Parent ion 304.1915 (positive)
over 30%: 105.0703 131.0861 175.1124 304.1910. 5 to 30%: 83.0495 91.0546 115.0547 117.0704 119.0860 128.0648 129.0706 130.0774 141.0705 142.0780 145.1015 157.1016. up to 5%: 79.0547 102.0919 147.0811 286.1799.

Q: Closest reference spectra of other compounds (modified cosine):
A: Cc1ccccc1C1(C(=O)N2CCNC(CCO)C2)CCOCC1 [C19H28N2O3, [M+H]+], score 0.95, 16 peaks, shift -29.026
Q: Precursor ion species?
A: [M+H]+
Q: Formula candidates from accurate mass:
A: C18H25NO3 (+2.6 ppm), C16H27F2NS (+3.3 ppm), C16H22FN5 (-5.6 ppm), C13H25F4NO2 (+6.9 ppm), C15H29NO3S (-8.5 ppm); 12 CHNOPSFCl formulas within 10 ppm
Q: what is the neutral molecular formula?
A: C18H25NO3
Q: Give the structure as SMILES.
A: Cc1ccccc1C1(C(=O)N2CCOC(C)C2)CCOCC1
Q: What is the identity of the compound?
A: 2-methyl-4-[4-(2-methylphenyl)oxane-4-carbonyl]morpholine
Q: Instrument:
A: Bruker timsTOF Pro 2
Q: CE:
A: 20/40/60 eV combined
Q: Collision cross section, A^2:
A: 163.8
